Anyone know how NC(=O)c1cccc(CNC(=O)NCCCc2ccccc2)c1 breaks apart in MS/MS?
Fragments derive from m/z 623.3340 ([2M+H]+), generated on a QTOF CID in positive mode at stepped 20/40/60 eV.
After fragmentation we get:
91.055, int 0.06; 134.061, int 0.03; 136.113, int 0.24; 160.040, int 0.05; 252.139, int 0.04; 278.119, int 0.08; 295.145, int 0.70; 312.171, int 1.00; 623.334, int 0.02
Ion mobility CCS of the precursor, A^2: 235.9
